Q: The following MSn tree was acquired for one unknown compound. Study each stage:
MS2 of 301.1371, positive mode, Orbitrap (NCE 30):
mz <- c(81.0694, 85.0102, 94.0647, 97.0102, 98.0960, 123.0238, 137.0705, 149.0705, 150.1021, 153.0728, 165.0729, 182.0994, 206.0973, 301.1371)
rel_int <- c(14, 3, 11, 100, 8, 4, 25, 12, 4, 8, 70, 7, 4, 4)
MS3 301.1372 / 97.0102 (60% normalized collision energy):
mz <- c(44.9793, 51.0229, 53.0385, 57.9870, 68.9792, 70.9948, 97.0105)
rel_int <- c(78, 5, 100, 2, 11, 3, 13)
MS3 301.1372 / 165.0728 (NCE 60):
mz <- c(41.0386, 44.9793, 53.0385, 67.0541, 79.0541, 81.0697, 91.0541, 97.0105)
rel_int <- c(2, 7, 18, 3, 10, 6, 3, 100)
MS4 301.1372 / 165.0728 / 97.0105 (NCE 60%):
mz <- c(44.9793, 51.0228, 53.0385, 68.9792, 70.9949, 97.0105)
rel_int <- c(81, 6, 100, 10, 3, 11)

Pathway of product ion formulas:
C17H21N2OS+, minus C12H16N2O gives C5H5S+
C17H21N2OS+, minus C7H8N2O gives C10H13S+, minus C5H8 gives C5H5S+
{"adduct": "[M+H]+", "formula": "C17H20N2OS", "smiles": "O=C(NCC1(c2cccs2)CCCC1)Nc1ccccc1"}
